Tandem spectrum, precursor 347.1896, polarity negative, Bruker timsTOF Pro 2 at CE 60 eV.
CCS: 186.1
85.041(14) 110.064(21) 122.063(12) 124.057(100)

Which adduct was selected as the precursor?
[M-H]-
Neutral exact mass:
348.1962
Q: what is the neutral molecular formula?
C18H25FN4O2
Q: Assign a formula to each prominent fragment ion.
124.057 C7H7FN-, 85.041 C3H5N2O-
Neutral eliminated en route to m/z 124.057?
C11H17N3O2
Resolved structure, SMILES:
Cc1ccc(F)c(N2CCCC(NC(=O)C3CCCN3C(N)=O)C2)c1
Can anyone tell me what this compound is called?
(2S)-N2-[1-(2-fluoro-5-methylphenyl)piperidin-3-yl]pyrrolidine-1,2-dicarboxamide
